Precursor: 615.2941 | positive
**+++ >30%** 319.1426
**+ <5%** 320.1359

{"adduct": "[2M+Na]+", "neutral_mass": "296.1525", "formula": "C18H20N2O2", "instrument": "Bruker timsTOF Pro 2", "collision_energy": "40 eV", "ccs": "232.1"}
